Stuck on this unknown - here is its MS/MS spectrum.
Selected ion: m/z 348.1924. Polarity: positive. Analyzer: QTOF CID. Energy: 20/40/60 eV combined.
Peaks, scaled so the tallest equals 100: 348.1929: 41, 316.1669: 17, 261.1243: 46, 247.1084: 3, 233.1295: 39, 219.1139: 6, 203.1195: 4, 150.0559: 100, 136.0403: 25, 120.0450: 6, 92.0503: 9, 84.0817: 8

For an [M+H]+ ion, the uncharged species has mass 348.1924 - 1.0073 = 347.1851 Da.
Within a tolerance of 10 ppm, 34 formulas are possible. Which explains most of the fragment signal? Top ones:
C18H25N3O4 +1.8 ppm, 100%
C12H26N7O3P +4.8 ppm, 96%
C11H22FN9O3 +6.2 ppm, 100%
Result: C18H25N3O4 (+1.8 ppm, RDBE 8). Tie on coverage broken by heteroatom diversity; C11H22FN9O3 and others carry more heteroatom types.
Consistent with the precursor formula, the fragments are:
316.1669 C17H22N3O3+, loss of methanol (CH4O)
261.1243 C14H17N2O3+, loss of morpholine (C4H9NO)
233.1295 C13H17N2O2+, loss of C5H9NO2
219.1139 C12H15N2O2+, loss of C6H11NO2
150.0559 C8H8NO2+, loss of C10H18N2O2
136.0403 C7H6NO2+, loss of C11H20N2O2
120.0450 C7H6NO+, loss of C11H20N2O3
92.0503 C6H6N+, loss of C12H20N2O4
84.0817 C5H10N+, loss of C13H16N2O4; tetrahydropyridinium (piperidine type)
Possible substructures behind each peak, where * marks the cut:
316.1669 *c1nc(C)ccc1C(=O)N1CCCCC1C(=O)N1CCOCC1
261.1243 *C(=O)C1CCCCN1C(=O)c1ccc(C)nc1OC
233.1295 *C1CCCCN1C(=O)c1ccc(C)nc1OC
150.0559 *C(=O)c1ccc(C)nc1OC
These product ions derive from COc1nc(C)ccc1C(=O)N1CCCCC1C(=O)N1CCOCC1, molecular formula C18H25N3O4.
